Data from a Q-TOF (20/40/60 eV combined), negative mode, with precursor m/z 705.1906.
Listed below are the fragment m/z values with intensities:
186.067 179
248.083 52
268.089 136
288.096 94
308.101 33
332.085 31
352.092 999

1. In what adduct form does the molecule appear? [2M-H]-
2. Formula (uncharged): C16H14F3N3O3
3. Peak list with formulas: 352.092 C16H13F3N3O3-, 332.085 C16H12F2N3O3-, 288.096 C15H12F2N3O-, 268.089 C15H11FN3O-, 186.067 C10H8N3O-
4. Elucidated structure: C(=O)(c1cc(-c2ccccc2)[nH]n1)N1CC(C(=O)O)C(C(F)(F)F)C1
5. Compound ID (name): (3S,4S)-1-(5-phenyl-1H-pyrazole-3-carbonyl)-4-(trifluoromethyl)pyrrolidine-3-carboxylic acid
